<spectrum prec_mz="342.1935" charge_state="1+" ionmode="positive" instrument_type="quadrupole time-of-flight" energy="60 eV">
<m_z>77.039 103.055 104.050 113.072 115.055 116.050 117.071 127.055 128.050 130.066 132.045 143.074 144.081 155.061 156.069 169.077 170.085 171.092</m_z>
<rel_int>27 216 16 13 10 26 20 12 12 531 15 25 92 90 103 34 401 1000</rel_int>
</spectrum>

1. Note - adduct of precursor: [M+H]+
2. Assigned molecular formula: C18H23N5O2
3. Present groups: amide; urea; benzene ring; piperazine; imidazole
4. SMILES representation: CC(=O)N1CCN(C(=O)NC(c2ccccc2)c2nccn2C)CC1
